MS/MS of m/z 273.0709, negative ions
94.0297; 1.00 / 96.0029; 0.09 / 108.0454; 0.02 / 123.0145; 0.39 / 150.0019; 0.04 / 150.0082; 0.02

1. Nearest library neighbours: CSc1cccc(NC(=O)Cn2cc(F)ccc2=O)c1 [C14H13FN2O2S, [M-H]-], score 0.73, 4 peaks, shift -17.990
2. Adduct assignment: [M-H]-
3. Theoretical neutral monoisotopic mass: 274.0776
4. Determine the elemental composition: C14H14N2O2S
5. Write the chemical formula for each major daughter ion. 150.0019 C7H4NOS-; 123.0145 C6H5NS-; 94.0297 C5H4NO-
6. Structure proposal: O=c1ccccn1CC(=O)Nc1cccc(SC)c1
7. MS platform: Bruker timsTOF Pro 2
8. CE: 60 eV
9. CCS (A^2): 167.1
